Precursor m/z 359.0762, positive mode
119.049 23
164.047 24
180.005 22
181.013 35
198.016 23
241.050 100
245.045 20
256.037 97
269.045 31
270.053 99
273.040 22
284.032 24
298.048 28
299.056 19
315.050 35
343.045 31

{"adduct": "[M+H]+", "candidate_formulas": "C18H14O8 (+0.2 ppm), C10H18N2O10S (+2.0 ppm), C13H17F3O6S (-2.4 ppm), C12H24ClN2O2PS2 (-4.5 ppm); 73 CHNOPSFCl formulas within 5 ppm", "formula": "C18H14O8", "precursor_ion": "C18H15O8+", "fragments": "343.045 C17H11O8+; 315.050 C16H11O7+; 298.048 C16H10O6+; 270.053 C15H10O5+; 269.045 C15H9O5+", "class": "Phenylpropanoids and polyketides / Isoflavonoids", "np_class": "Shikimates and Phenylpropanoids; Isoflavonoids; Isoflavones", "name": "Dichotomitin", "smiles": "COc1cc(-c2coc3cc4c(c(O)c3c2=O)OCO4)cc(O)c1OC", "reported_from": "Iris potaninii, Iris domestica", "instrument": "Orbitrap ID-X", "collision_energy": "NCE 60%"}
